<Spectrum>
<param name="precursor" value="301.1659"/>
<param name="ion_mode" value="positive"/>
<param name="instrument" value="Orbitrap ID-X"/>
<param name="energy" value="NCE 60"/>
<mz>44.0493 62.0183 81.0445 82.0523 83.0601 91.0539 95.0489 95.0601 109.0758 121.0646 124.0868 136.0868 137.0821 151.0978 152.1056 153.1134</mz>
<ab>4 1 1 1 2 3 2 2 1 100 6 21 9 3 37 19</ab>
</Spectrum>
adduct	[M+H]+
formula	C16H20N4O2
smiles	COc1ccc(CC(=O)NCc2ccnc(N(C)C)n2)cc1
